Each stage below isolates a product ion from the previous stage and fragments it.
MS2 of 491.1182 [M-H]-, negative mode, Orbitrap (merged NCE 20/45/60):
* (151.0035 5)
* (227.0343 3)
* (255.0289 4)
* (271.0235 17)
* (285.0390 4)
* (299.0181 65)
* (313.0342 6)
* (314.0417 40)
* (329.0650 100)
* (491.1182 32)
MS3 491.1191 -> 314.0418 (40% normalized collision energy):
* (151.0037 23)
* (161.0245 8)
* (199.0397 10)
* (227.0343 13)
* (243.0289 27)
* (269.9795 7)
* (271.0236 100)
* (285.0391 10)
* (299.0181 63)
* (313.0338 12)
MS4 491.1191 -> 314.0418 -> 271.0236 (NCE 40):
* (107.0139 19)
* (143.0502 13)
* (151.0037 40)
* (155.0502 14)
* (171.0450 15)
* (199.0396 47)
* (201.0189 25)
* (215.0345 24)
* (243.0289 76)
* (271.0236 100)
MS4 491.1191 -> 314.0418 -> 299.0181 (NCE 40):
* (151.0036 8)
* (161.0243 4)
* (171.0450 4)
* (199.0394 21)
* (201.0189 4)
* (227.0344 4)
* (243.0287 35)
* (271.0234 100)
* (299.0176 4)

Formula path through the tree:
C23H23O12- -(C7H13O5)-> C16H10O7- -(C2H3O)-> C14H7O6-
C23H23O12- -(C7H13O5)-> C16H10O7- -(CH3)-> C15H7O7-
Formula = C23H24O12
Smiles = COc1cc(-c2cc(=O)c3c(OC4OC(CO)C(O)C(O)C4O)cc(O)cc3o2)cc(OC)c1O
Name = Tricin 5-glucoside
